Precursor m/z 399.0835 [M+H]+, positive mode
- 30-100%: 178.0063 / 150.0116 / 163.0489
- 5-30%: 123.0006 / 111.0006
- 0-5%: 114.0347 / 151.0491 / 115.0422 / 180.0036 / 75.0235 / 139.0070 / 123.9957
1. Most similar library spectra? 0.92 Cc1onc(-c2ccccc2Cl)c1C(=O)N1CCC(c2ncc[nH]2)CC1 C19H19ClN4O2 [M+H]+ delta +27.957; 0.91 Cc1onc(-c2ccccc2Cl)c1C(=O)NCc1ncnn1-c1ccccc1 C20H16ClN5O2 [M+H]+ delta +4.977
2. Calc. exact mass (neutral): 398.0757
3. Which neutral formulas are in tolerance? C17H14ClF3N4O2 (+1.2 ppm), C25H15FO2S (-3.7 ppm), C31H10O (+7.7 ppm); 228 CHNOPSFCl formulas within 10 ppm
4. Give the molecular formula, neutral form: C17H14ClF3N4O2
5. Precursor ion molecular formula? C17H15ClF3N4O2+
6. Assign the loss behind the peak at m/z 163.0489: C11H9ClN2O2
7. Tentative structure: Cc1onc(-c2ccccc2Cl)c1C(=O)NCc1nccn1CC(F)(F)F
8. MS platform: Bruker timsTOF Pro 2
9. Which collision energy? 60 eV
10. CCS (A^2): 182.1
